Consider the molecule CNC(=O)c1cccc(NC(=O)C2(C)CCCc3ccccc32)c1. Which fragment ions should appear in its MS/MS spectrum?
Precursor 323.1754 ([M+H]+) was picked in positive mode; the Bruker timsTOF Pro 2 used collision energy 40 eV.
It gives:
292.1340: 15; 145.1019: 100; 143.0860: 5; 130.0784: 3; 117.0708: 13; 105.0704: 3; 94.0660: 2; 91.0551: 5.
CCS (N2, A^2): 186.7
